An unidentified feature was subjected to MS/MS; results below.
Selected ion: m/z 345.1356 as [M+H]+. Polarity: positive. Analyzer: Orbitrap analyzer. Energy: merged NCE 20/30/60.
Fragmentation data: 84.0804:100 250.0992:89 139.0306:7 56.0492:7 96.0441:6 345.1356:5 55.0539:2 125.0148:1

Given [M+H]+, one obtains M = 345.1356 - 1.0073 = 344.1283 Da.
5 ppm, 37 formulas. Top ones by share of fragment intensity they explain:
C17H17FN4O3 -0.4 ppm, 100%
C18H21N2O3P -1.9 ppm, 100%
C19H21ClN2O2 -2.4 ppm, 100%
C14H18F2N4O4 -3.7 ppm, 100%
C10H14F2N10O2 +4.1 ppm, 100%
Fragment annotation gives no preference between C19H21ClN2O2 and C17H17FN4O3; C19H21ClN2O2 is the formula (-2.4 ppm, RDBE 10).
Candidate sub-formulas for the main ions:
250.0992 C14H17ClNO+, loss of C5H5NO
139.0306 C8H8Cl+, loss of C11H14N2O2
96.0441 C5H6NO+, loss of C14H16ClNO
84.0804 C5H10N+, loss of C14H12ClNO2; tetrahydropyridinium (piperidine type)
56.0492 C3H6N+, loss of C16H16ClNO2
Verdict: O=C(CCc1cccc(Cl)c1)N1CCCC(Oc2ccncc2)C1 (formula C19H21ClN2O2).
